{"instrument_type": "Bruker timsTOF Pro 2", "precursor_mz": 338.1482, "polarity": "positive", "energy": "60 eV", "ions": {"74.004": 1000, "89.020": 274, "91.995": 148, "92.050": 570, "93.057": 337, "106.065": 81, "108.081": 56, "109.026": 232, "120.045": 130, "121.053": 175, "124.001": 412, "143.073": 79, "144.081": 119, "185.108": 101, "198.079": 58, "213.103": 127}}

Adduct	[M+H]+
Precursor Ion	C17H19F3N3O+
Fragments	213.103 C13H13N2O+, 124.001 C3HF3NO+, 121.053 C7H7NO+, 120.045 C7H6NO+, 109.026 C4H4F3+, 93.057 C6H7N+, 92.050 C6H6N+, 89.020 C4H3F2+
Formula	C17H18F3N3O
Rdbe	9
Smiles	Cc1cc(C(=O)N2CCC2C(F)(F)F)c(C)n1Cc1ccncc1
